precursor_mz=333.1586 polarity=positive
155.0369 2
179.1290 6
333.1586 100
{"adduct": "[M+H]+", "formula": "C16H21ClN6", "fragments": "179.1290 C9H15N4+", "rdbe": "9", "smiles": "Cc1cc(N(C)C)nc(N2CCN(c3ccc(Cl)cn3)CC2)n1", "instrument": "Orbitrap ID-X", "collision_energy": "NCE 20%"}
